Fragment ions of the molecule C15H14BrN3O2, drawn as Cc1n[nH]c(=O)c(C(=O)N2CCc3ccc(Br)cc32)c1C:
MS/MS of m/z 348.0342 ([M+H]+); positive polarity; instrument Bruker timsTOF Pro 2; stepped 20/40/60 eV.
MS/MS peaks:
151.0508:100 [C7H7N2O2+], 348.0351:21 [C15H15BrN3O2+], 268.1089:14 [C15H14N3O2+], 95.0498:11, 123.0558:3 [C6H7N2O+], 169.0615:3, 77.0393:3 [C6H5+]
